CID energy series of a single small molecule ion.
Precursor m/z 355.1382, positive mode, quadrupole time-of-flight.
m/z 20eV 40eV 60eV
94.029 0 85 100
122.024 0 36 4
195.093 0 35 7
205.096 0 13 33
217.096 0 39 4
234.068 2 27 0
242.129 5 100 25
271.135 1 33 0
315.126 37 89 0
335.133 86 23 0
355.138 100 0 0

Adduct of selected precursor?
[M+H]+
Interpreted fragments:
335.133 C16H17F2N4O2+, 315.126 C16H16FN4O2+, 271.135 C15H16FN4+, 205.096 C9H12F3N2+, 122.024 C6H4NO2+
What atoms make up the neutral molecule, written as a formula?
C16H17F3N4O2
Compound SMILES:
C1(c2nc(C(F)(F)F)cn2C)CCCN(C(=O)c2cccc(=O)[nH]2)C1
